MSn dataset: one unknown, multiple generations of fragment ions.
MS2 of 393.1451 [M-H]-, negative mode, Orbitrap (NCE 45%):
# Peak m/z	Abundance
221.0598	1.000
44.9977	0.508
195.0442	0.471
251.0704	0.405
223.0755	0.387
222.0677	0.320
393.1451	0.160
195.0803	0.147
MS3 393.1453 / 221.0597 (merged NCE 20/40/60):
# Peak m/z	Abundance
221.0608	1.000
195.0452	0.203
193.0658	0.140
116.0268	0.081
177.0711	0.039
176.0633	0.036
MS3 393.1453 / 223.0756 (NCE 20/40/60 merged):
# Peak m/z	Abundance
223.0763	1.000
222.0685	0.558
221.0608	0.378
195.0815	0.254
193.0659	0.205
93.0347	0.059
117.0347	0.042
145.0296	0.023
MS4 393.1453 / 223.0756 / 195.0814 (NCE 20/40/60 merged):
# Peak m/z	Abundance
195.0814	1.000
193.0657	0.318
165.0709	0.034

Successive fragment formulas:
C22H21N2O5-, minus C7H12N2O3 gives C15H9O2-
C22H21N2O5-, minus C7H10N2O3 gives C15H11O2-, minus CO gives C14H11O-
formula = C22H22N2O5
smiles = c1cc2c(cc1C1C(=C(O)c3ccccc3)C(=O)C(=O)N1CCN(C)C)OCO2
